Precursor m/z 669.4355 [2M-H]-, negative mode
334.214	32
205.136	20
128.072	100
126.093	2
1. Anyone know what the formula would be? C18H29N3O3
2. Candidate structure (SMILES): Cc1nn(CC(C)C)c(C)c1CCC(=O)N1CCCCC1C(=O)O
3. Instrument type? Bruker timsTOF Pro 2
4. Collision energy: 60 eV
5. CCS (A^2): 259.2
